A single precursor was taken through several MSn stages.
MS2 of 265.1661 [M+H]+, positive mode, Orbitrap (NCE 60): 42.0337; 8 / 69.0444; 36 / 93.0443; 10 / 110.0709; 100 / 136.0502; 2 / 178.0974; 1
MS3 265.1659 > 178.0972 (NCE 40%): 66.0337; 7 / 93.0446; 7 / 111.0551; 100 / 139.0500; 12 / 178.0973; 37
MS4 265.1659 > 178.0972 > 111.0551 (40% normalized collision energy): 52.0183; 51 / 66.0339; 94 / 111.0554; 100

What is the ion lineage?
C13H21N4O2+ -(C4H9NO)-> C9H12N3O+ -(C4H5N)-> C5H7N2O+
What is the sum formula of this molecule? C13H20N4O2. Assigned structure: Cc1nccc(NC(=O)NC(C)C2CCOCC2)n1.
